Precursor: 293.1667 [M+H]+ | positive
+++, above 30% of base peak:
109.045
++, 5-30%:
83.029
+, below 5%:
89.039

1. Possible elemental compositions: C9H21FN8S (+0.1 ppm), C16H21FN2O2 (+2.5 ppm), C11H22ClFN6 (+5.4 ppm), C11H24N4O3S (+8.6 ppm), C11H19F3N6 (-9.9 ppm); 15 CHNOPSFCl formulas within 10 ppm
2. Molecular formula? C16H21FN2O2
3. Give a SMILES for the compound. O=C(NC1CC1)N(Cc1cccc(F)c1)CC1CCCO1
4. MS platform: Bruker timsTOF Pro 2
5. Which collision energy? 60 eV
6. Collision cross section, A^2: 166.5
